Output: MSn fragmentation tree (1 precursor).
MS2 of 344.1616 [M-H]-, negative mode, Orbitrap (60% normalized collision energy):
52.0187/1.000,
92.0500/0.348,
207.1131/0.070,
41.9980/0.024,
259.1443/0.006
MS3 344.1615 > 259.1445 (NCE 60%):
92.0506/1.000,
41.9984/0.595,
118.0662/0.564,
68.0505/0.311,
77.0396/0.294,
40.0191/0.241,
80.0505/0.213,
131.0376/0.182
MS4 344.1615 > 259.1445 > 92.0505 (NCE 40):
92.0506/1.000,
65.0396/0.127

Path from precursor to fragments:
C18H22N3O4- -(C3H3NO2)-> C15H19N2O2- -(C9H13NO2)-> C6H6N-
{"formula": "C18H23N3O4", "smiles": "CC1(C)CC(NC(=O)C2CC(C(=O)O)=NN2c2ccccc2)CCO1"}
